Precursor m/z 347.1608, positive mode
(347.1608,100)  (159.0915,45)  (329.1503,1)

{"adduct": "[M+H]+", "candidate_formulas": "C13H25F3N2O3S (-0.8 ppm), C19H18N6O (-2.0 ppm), C16H27O6P (-2.9 ppm); 34 CHNOPSFCl formulas within 5 ppm", "formula": "C19H18N6O", "precursor_ion": "C19H19N6O+", "rdbe": "14", "smiles": "Cn1c(CCNC(=O)c2cc(-c3ccccn3)n[nH]2)nc2ccccc21", "instrument": "Orbitrap ID-X", "collision_energy": "NCE 20%"}
